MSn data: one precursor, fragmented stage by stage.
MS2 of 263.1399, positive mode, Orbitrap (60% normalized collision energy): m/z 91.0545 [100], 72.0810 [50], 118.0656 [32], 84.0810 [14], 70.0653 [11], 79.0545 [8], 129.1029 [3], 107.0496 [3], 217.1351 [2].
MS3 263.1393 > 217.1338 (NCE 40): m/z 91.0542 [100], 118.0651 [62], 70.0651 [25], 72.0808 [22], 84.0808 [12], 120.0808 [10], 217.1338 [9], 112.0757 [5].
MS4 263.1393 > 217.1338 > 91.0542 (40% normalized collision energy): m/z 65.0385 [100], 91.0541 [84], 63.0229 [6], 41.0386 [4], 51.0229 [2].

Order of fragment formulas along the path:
C14H19N2O3+ -(CH2O2)-> C13H17N2O+ -(C6H10N2O)-> C7H7+
Question: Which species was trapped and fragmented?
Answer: [M+H]+
Question: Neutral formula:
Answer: C14H18N2O3
Question: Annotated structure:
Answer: O=C(NCC(=O)N1CCCC1)C(O)c1ccccc1
